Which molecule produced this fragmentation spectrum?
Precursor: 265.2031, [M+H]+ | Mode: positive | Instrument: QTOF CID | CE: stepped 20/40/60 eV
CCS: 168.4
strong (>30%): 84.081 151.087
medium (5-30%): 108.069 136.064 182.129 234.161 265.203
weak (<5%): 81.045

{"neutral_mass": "264.1950", "precursor_ion": "C14H25N4O+", "fragments": "234.161 C13H20N3O+; 151.087 C8H11N2O+; 84.081 C5H10N+", "neutral_losses": "CH5N (methylamine) to 234.161", "diagnostic_ions": "84.081 = tetrahydropyridinium (piperidine type)", "formula": "C14H24N4O", "rdbe": "5", "groups": "amide; secondary amine; piperidine; pyrazole", "smiles": "CNC1CCCN(C(=O)c2cc(C(C)C)n(C)n2)C1"}
